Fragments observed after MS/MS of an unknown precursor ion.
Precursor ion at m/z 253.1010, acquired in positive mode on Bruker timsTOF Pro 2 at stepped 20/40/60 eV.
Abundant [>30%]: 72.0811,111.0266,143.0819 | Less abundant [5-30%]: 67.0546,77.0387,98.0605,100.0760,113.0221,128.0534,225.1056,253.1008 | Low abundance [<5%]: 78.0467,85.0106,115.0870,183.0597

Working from [M+H-NH3]+: M = 253.1010 + 16.0193 = 269.1203 Da.
Note: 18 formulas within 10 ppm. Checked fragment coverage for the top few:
C12H19N3O2S +1.8 ppm, 98%
C9H20FN3O3S -2.5 ppm, 86%
C9H17F2N3O4 +5.8 ppm, 61%
Taking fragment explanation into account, C12H19N3O2S ranks highest (+1.8 ppm; RDBE 5).
The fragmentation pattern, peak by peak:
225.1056 C11H17N2OS+, loss of carbon monoxide (CO)
143.0819 C6H11N2O2+, loss of C6H6S
128.0534 C6H10NS+, loss of C6H7NO2
115.0870 C5H11N2O+, loss of C7H6OS
111.0266 C6H7S+, loss of C6H10N2O2
100.0760 C5H10NO+, loss of C7H7NOS
98.0605 C5H8NO+, loss of C7H9NOS
72.0811 C4H10N+, loss of C8H7NO2S
67.0546 C5H7+, loss of C7H10N2O2S
Fragments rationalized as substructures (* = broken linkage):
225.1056 *C(C)(C)CNC(=O)NCCc1cccs1
143.0819 *C(=O)NCC(C)(C)C(N)=O
128.0534 *NCCc1cccs1
115.0870 *NCC(C)(C)C(N)=O
In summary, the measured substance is C(C)(C)(CNC(=O)NCCc1cccs1)C(N)=O, of composition C12H19N3O2S.
